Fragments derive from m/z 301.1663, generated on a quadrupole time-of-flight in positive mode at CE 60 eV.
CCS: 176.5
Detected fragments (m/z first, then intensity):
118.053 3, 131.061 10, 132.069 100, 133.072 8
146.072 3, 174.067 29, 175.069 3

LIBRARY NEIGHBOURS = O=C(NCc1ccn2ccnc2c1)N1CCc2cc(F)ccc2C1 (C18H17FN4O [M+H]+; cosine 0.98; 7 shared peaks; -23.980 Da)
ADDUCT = [M+H]+
NEUTRAL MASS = 300.1586
FORMULA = C16H20N4O2
PRECURSOR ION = C16H21N4O2+
SMILES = O=C(NCc1ccn2ccnc2c1)N1CCOCC1C1CC1
